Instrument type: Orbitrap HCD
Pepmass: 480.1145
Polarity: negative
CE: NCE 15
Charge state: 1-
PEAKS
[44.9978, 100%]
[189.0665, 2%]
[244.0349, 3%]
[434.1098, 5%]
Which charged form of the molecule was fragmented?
[M+HCOO]-
Molecular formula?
C22H18FN5O2S
Peak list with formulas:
434.1098 C22H17FN5O2S-; 244.0349 C12H7FN3S-
From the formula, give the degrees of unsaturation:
16
Write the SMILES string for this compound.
NC(=O)c1cccc(CCNC(=O)c2nc(-c3cccs3)n(-c3cccc(F)c3)n2)c1
